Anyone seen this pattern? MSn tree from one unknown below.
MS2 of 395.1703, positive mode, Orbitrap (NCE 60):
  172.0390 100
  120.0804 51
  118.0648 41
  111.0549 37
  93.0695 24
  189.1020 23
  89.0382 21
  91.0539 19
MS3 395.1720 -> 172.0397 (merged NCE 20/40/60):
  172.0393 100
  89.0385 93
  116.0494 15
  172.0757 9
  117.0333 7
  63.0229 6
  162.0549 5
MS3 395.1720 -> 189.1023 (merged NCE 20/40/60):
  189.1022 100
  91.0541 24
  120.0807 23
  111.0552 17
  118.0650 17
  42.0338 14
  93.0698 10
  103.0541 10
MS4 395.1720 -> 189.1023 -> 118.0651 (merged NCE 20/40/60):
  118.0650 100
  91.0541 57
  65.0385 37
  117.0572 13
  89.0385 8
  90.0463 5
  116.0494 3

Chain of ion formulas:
C21H23N4O4+ -(C11H17N3O2)-> C10H6NO2+
C21H23N4O4+ -(C10H10N2O3)-> C11H13N2O+ -(C3H5NO)-> C8H8N+
- Ion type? [M+H]+
- From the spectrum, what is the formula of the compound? C21H22N4O4
- Structural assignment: Cn1cc2c(n1)C(O)CC1(CCN(C(=O)c3ccc(-c4cnco4)cc3)CC1)O2
